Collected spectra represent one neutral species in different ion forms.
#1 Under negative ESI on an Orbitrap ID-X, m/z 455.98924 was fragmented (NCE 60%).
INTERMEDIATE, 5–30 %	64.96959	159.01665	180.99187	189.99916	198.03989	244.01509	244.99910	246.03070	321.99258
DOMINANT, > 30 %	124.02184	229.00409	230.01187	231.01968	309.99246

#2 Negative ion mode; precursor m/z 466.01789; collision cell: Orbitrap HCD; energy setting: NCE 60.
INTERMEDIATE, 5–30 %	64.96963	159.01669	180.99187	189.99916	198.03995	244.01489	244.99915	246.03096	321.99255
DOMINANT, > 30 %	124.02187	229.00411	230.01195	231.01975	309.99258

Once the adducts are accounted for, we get 421.0198 from 455.98924 as [M+Cl]-; 421.0197 from 466.01789 as [M+HCOO]-.
1. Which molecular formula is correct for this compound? C15H14F3N3O2S3
2. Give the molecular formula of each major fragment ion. from the [M+Cl]- precursor, 64.96959 HO2S-
3. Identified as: 2-METHYL-N-[2-(THIOPHEN-2-YL)ETHYL]-5-[5-(TRIFLUOROMETHYL)-1H-PYRAZOL-3-YL]THIOPHENE-3-SULFONAMIDE
4. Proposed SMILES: Cc1sc(-c2cc(C(F)(F)F)[nH]n2)cc1S(=O)(=O)NCCc1cccs1
